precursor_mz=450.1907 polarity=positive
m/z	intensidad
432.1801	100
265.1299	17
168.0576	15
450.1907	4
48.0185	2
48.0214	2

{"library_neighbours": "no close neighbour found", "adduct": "[M+H]+", "candidate_formulas": "C16H25F2N7O6 (0.0 ppm), C21H28ClN5O4 (+1.0 ppm), C17H32ClF3N3O3P (+2.7 ppm); 87 CHNOPSFCl formulas within 5 ppm", "formula": "C21H28ClN5O4", "precursor_ion": "C21H29ClN5O4+", "fragments": "432.1801 C21H27ClN5O3+; 265.1299 C12H17N4O3+; 168.0576 C9H11ClN+", "rdbe": "10", "groups": "amide; alcohol; urea; benzene ring; morpholine; pyrazole; aryl chloride", "smiles": "CC1CN(C(=O)Cn2cc(NC(=O)NCC(C)(O)c3cccc(Cl)c3)cn2)CC(C)O1", "instrument": "Orbitrap ID-X", "collision_energy": "NCE 15%"}
